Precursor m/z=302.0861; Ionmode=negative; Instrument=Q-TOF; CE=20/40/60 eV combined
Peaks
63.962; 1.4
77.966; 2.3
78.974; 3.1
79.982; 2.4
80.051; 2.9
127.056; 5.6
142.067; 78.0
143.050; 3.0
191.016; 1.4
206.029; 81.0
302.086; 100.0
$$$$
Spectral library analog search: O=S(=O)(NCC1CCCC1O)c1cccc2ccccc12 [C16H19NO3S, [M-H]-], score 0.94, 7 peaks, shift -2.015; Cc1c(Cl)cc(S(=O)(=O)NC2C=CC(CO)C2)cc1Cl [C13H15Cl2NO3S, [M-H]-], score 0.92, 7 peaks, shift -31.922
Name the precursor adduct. [M-H]-
Composition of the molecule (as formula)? C16H17NO3S
MS2 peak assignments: 206.029 C10H8NO2S-; 127.056 C10H7-; 78.974 HNO2S-
Can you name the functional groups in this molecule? alcohol, sulfonamide, benzene ring
Best-matching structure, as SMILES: O=S(=O)(NC1C=CC(CO)C1)c1cccc2ccccc12
Identify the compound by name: N-[(1S,4R)-4-(hydroxymethyl)cyclopent-2-en-1-yl]naphthalene-1-sulfonamide
